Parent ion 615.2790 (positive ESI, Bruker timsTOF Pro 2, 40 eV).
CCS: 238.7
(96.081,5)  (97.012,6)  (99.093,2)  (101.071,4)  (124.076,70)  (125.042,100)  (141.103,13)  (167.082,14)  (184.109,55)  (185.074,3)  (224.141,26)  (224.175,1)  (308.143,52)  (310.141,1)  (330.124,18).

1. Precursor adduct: [2M+H]+
2. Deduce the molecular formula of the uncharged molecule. C15H21N3O2S
3. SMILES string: CCC(NC(=O)NC1CC(=O)N(C2CC2)C1)c1cccs1
